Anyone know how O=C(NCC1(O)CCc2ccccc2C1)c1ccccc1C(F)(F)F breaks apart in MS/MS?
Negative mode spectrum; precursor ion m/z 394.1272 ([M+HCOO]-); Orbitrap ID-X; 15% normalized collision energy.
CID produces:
# S [over 30%]
348.1203 44.9979
# M [5 to 30%]
330.1098
